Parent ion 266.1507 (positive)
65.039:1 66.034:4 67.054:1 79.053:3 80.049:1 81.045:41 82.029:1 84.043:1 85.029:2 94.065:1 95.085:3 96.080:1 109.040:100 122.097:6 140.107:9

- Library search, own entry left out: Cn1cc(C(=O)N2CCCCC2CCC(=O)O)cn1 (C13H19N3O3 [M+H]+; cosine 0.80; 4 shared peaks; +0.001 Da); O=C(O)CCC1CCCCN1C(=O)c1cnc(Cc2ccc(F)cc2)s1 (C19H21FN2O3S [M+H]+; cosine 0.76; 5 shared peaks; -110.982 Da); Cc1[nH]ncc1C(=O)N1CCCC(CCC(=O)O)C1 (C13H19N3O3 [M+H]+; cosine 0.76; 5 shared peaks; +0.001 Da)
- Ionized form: [M+H]+
- What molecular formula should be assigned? C13H19N3O3
- Proposed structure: Cc1nc(C(=O)N2CCCCC2CCC(=O)O)c[nH]1
- Instrument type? Bruker timsTOF Pro 2
- Collision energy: 60 eV
- CCS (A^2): 160.1
